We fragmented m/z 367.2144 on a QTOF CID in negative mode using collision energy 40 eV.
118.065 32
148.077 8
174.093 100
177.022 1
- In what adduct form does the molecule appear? [M-H]-
- Neutral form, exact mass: 368.2212
- Deduce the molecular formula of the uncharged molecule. C21H28N4O2
- formula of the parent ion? C21H27N4O2-
- Label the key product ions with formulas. 174.093 C11H12NO-; 148.077 C9H10NO-; 118.065 C8H8N-
- Structure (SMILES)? O=C(NC(C)c1ccc(NC(=O)CC)cc1)N1CCC(n2cccc2)CC1
